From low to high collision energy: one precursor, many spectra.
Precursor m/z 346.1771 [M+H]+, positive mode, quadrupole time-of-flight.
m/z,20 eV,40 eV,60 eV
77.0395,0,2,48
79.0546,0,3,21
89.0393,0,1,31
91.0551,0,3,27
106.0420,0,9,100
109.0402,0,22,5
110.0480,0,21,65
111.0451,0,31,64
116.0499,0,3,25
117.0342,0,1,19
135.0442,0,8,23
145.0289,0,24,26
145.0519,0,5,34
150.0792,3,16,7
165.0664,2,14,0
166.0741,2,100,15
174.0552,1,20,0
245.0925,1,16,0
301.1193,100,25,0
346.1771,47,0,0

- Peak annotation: 301.1193 C16H17N2O4+; 245.0925 C13H13N2O3+; 174.0552 C10H8NO2+; 166.0741 C8H10N2O2+; 165.0664 C8H9N2O2+; 150.0792 C8H10N2O+; 145.0519 C9H7NO+; 145.0289 C9H5O2+
- What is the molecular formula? C18H23N3O4
- SMILES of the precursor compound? Cc1ccc(C(=O)N(C)C)cc1OCc1nnc(C2CCCOC2)o1
